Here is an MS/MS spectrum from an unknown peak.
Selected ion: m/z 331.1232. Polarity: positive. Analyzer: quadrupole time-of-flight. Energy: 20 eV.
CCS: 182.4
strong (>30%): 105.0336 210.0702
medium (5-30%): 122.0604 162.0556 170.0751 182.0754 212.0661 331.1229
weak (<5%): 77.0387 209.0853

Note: [M+H]+ assumed; M = 331.1232 - 1.0073 = 330.1159 Da.
Taking C16H18N4O2S from the 69 candidates at 10 ppm (+2.7 ppm error, RDBE 10).
Consistent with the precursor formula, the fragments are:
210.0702 C9H12N3OS+, loss of C7H7NO
209.0853 C9H13N4S+, loss of C7H6O2
182.0754 C8H12N3S+, loss of C8H7NO2
170.0751 C7H12N3S+, loss of C9H7NO2
162.0556 C9H8NO2+, loss of C7H11N3S
122.0604 C7H8NO+, loss of C9H11N3OS
105.0336 C7H5O+, loss of C9H14N4OS; benzoyl
With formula C16H18N4O2S, the structure that explains the spectrum is c1cccc(C(=O)NC(=O)CSc2nnc(C3CCCC3)[nH]2)c1.
